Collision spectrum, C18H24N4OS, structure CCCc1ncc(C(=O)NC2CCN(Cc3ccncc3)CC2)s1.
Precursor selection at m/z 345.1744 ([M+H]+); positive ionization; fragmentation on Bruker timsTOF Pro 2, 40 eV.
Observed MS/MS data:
+++ (over 30%) at m/z 126.038 [C6H8NS+], 154.032 [C7H8NOS+], 175.123 [C11H15N2+], 223.091 [C11H15N2OS+].
++ (5 to 30%) at m/z 80.050 [C5H6N+], 92.050 [C6H6N+], 96.081 [C6H10N+], 121.076 [C7H9N2+], 128.053 [C6H10NS+].
+ (up to 5%) at m/z 94.065 [C6H8N+], 119.061 [C7H7N2+].
